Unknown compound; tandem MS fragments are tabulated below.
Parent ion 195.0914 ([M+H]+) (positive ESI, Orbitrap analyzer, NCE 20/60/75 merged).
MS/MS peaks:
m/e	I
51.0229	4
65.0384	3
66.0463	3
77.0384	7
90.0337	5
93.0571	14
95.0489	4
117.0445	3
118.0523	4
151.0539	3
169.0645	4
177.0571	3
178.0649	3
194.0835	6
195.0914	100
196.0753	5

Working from [M+H]+: M = 195.0914 - 1.0073 = 194.0841 Da.
Against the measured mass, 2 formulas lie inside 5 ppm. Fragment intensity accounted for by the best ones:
C13H10N2 -1.4 ppm, 82%
C5H14N4O2S +1.9 ppm, 4%
Second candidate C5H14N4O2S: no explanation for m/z 77.0384. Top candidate C13H10N2: C6H5+.
Fragment-based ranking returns C13H10N2; error = -1.4 ppm, RDBE = 10.
With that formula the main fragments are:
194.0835 C13H10N2+, loss of H
178.0649 C13H8N+, loss of ammonia (H3N)
177.0571 C13H7N+, loss of H4N
77.0384 C6H5+, loss of C7H6N2; phenyl
Pieces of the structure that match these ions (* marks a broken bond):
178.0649 *c1c2ccccc2nc2ccccc12
177.0571 *c1c2ccccc2nc2ccccc12
So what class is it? Organoheterocyclic compounds > Quinolines and derivatives > Benzoquinolines
The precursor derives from aminacrine (C13H10N2), SMILES Nc1c2ccccc2nc2ccccc12.
